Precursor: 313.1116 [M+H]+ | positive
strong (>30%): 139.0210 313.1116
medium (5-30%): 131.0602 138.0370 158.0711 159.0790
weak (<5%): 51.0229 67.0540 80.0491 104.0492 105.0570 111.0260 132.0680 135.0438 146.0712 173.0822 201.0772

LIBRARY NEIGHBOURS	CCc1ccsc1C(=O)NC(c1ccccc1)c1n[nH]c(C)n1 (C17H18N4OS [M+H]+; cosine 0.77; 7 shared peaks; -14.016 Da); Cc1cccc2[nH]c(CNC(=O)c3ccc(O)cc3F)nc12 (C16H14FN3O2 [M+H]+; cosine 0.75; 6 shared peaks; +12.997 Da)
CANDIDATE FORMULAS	C8H17F5N4OS (0.0 ppm), C16H16N4OS (-0.5 ppm), C13H22F2O2S2 (+4.5 ppm); 26 CHNOPSFCl formulas within 5 ppm
FORMULA	C16H16N4OS
PRECURSOR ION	C16H17N4OS+
SMILES	Cc1cc(C(=O)NCc2ccc(-n3ccnc3)nc2)sc1C
INSTRUMENT	Orbitrap ID-X, MSn scans merged into one pseudo-MS2
COLLISION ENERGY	merged NCE 15/20/40/60
